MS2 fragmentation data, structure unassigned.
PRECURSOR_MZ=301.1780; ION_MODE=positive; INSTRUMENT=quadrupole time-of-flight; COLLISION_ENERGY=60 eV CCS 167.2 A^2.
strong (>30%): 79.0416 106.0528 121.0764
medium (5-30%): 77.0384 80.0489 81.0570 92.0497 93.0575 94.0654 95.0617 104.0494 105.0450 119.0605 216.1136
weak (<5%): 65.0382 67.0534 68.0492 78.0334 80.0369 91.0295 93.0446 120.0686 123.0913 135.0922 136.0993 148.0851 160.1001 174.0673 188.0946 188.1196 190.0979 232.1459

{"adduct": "[M+H]+", "neutral_mass": "300.1699", "formula": "C15H20N6O", "groups": "amide, aniline nitrogen, pyridine, pyrrolidine", "smiles": "CN(C)c1ccnc(C(=O)N2CCCC2Cn2ccnn2)c1"}
